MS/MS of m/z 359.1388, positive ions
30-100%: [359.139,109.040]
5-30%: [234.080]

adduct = [M+H]+
formula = C17H19ClN6O
precursor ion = C17H20ClN6O+
fragments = 234.080 C12H13ClN3+; 109.040 C5H5N2O+
smiles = Cn1cc(C(=O)NCC2CCN(c3ncc(C#N)cc3Cl)CC2)cn1
name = N-{[1-(3-chloro-5-cyanopyridin-2-yl)piperidin-4-yl]methyl}-1-methyl-1H-pyrazole-4-carboxamide
instrument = Bruker timsTOF Pro 2
collision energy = 20 eV
ccs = 186.8
